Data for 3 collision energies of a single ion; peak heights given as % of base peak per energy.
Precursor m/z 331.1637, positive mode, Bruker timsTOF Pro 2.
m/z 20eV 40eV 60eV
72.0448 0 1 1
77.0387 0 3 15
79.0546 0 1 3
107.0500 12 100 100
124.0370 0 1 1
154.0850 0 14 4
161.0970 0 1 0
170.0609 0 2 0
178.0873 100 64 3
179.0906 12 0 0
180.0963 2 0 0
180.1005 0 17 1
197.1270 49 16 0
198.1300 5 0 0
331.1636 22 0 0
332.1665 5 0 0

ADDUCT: [M+H]+
FRAGMENTS: 197.1270 C8H16F3N2+; 180.1005 C8H13F3N+; 178.0873 C10H12NO2+; 154.0850 C6H11F3N+; 77.0387 C6H5+
FORMULA: C16H21F3N2O2
SMILES: CC1(C)CN(CC(F)(F)F)CCN1C(=O)Cc1ccc(O)cc1
